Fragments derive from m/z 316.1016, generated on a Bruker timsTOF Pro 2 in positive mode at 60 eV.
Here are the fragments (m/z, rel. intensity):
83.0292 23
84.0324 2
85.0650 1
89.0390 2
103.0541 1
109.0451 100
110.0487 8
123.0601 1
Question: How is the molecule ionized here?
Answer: [M+H]+
Question: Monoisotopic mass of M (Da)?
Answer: 315.0941
Question: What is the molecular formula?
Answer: C14H18FNO4S
Question: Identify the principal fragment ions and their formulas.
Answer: 109.0451 C7H6F+
Question: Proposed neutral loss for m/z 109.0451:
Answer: C7H13NO4S
Question: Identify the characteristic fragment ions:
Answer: 109.0451 = fluorobenzyl
Question: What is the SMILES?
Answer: O=C(CS(=O)(=O)Cc1cccc(F)c1)NCC1CCCO1
